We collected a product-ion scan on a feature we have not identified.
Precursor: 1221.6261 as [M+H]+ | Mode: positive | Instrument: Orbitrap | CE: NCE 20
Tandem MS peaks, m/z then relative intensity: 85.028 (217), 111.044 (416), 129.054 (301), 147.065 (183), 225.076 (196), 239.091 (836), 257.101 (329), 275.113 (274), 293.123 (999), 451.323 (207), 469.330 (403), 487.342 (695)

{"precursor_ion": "C59H97O26+", "formula": "C59H96O26", "class": "Prenol lipids / Terpene glycosides", "smiles": "CC1OC(OC2C(O)COC(OC3C(C)OC(OC4C(OC(=O)C56CCC(C)(C)CC5C5=CCC7C8(C)CC(O)C(OC9OC(C)C(O)C(O)C9O)C(C)(CO)C8CCC7(C)C5(C)CC6O)OC(C)C(O)C4O)C(O)C3O)C2O)C(O)C(O)C1O", "reported_from": "Bellis perennis, Aster bellidiastrum"}
